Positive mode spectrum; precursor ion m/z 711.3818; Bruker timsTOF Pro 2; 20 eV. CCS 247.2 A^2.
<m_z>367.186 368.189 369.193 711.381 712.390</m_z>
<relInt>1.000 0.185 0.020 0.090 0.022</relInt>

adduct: [2M+Na]+
formula: C17H24N6O2
rdbe: 9
